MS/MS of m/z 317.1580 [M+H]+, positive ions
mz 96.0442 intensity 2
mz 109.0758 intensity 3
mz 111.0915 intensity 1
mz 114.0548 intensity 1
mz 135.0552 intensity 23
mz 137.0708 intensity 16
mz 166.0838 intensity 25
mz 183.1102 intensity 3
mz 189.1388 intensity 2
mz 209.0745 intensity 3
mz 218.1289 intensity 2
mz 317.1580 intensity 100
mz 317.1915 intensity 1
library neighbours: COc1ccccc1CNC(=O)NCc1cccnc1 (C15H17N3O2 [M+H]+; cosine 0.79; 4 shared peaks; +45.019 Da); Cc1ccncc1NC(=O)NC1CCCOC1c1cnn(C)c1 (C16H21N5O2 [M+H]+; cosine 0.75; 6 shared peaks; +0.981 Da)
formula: C14H19F3N4O
fragments: 166.0838 C7H11F3N+, 137.0708 C7H9N2O+, 135.0552 C7H7N2O+
smiles: C1CC(NC(=O)c2cnc(C)nc2C)CN(CC(F)(F)F)C1
instrument: Orbitrap ID-X
collision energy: 20% (normalized)
